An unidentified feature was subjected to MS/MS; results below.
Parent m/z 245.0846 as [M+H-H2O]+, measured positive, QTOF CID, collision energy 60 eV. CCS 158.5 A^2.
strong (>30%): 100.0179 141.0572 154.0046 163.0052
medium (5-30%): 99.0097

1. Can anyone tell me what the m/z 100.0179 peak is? C7H2N+
2. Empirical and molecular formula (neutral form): C14H15ClN2O
3. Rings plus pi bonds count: 8
4. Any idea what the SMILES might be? N#Cc1ccc(N2CCC(O)(C3CC3)C2)cc1Cl
5. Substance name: 2-chloro-4-(3-cyclopropyl-3-hydroxypyrrolidin-1-yl)benzonitrile
